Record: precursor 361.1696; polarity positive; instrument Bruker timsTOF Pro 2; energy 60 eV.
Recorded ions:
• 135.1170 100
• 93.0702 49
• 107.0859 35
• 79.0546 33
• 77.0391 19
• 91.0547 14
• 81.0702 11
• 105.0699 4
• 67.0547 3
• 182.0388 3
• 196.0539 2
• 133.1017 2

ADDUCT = [M+H]+
FORMULA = C18H24N4O2S
SMILES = O=C(Cc1csc(N2CCNC2=O)n1)NC12CC3CC(CC(C3)C1)C2
